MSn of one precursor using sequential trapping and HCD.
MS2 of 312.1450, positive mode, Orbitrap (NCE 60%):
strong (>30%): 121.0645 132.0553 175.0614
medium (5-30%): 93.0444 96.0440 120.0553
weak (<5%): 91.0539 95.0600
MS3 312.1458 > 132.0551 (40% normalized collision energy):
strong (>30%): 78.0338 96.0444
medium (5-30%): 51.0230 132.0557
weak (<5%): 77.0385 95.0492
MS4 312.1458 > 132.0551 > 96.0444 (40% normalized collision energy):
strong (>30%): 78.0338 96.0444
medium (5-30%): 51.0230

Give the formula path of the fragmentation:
C16H18N5O2+ -(C9H12N2O2)-> C7H6N3+
ADDUCT: [M+H]+
FORMULA: C16H17N5O2
SMILES: COc1ccc(CNC(=O)NCc2nnc3ccccn23)cc1
NAME: 1-(4-methoxybenzyl)-3-([1,2,4]triazolo[4,3-a]pyridin-3-ylmethyl)urea
